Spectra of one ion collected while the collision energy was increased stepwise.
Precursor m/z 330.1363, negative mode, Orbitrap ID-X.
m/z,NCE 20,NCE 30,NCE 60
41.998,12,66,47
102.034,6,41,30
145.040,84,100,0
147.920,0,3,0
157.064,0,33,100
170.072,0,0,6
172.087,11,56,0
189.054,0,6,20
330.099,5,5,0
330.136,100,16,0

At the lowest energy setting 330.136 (C19H16N5O-) is the base peak; at the highest, 157.064 (C9H7N3-) is.
ADDUCT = [M-H]-
FRAGMENTS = 172.087 C10H10N3-, 157.064 C9H7N3-, 145.040 C8H5N2O-, 102.034 C7H4N-, 41.998 CNO-
FORMULA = C19H17N5O
SMILES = Cn1c(CCNC(=O)c2cccc(C#N)c2)nnc1-c1ccccc1
